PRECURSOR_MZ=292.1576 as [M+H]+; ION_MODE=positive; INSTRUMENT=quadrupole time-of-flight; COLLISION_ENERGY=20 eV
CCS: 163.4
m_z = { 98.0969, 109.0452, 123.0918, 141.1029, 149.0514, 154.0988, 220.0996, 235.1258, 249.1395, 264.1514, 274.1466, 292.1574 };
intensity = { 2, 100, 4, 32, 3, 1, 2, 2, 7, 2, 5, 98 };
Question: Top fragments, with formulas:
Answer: 274.1466 C14H17FN5+; 109.0452 C7H6F+
Question: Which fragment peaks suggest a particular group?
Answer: 109.0452 = fluorobenzyl
Question: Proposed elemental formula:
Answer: C14H18FN5O
Question: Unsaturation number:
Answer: 8
Question: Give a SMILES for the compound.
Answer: OCC1CCN(c2nnnn2Cc2ccccc2F)CC1
